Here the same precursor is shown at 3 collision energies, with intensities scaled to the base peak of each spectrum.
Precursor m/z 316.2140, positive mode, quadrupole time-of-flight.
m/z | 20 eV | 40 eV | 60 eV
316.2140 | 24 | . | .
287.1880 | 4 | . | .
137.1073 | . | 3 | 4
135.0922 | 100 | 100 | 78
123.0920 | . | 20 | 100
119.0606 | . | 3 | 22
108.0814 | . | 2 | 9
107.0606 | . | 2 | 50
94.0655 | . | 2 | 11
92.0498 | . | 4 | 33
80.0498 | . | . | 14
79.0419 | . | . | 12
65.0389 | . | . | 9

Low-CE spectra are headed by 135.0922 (C8H11N2+); high-CE spectra are headed by 123.0920 (C7H11N2+).
By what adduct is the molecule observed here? [M+H]+
Main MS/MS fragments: 135.0922 C8H11N2+; 123.0920 C7H11N2+; 119.0606 C7H7N2+; 107.0606 C6H7N2+; 94.0655 C6H8N+; 92.0498 C6H6N+; 80.0498 C5H6N+; 79.0419 C5H5N+
Composition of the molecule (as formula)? C17H25N5O
Connectivity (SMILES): CN(C)c1ccncc1CNCC1CCCOC1c1cn[nH]c1
Best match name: N,N-dimethyl-3-[({[(2R,3S)-2-(1H-pyrazol-4-yl)oxan-3-yl]methyl}amino)methyl]pyridin-4-amine
